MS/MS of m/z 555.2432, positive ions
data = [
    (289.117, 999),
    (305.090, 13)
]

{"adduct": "[2M+Na]+", "formula": "C13H18N2O4", "instrument": "Bruker timsTOF Pro 2", "collision_energy": "20/40/60 eV combined", "ccs": "227.9"}
